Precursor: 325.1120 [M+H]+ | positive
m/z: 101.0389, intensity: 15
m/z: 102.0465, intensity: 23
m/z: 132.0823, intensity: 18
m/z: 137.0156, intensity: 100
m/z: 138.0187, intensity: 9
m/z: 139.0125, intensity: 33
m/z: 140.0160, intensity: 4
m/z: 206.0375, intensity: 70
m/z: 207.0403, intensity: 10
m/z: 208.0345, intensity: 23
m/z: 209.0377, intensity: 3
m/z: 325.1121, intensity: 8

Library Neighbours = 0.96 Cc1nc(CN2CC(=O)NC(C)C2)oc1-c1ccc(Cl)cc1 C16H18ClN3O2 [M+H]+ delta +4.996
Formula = C16H18ClFN2O2
Fragments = 132.0823 C6H11FNO+
Rdbe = 8
Smiles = Cc1nc(CN2CC(F)CC2CO)oc1-c1ccc(Cl)cc1
Instrument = Bruker timsTOF Pro 2
Collision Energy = 20/40/60 eV combined
Ccs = 178.1
